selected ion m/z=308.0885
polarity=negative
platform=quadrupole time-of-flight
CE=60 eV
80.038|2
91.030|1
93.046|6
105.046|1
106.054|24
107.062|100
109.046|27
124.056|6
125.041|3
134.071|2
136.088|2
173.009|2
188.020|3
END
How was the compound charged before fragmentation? [M-H]-
Q: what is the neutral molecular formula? C14H16FN3O2S
Proposed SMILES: Cc1cc(S(=O)(=O)N2CCC(c3ncc[nH]3)C2)ccc1F
